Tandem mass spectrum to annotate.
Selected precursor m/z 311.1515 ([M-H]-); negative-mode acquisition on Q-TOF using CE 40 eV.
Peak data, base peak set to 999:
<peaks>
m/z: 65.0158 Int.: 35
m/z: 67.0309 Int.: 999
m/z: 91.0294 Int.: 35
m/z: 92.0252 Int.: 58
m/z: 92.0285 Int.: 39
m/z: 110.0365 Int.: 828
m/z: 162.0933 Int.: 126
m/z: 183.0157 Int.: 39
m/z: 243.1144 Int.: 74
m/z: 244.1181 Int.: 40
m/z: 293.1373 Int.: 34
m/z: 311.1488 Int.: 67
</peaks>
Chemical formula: C17H20N4O2. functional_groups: amide; lactam; benzene ring; pyrazole. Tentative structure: O=C(NC1CCN(CCCc2ccccc2)C1=O)c1cc[nH]n1.
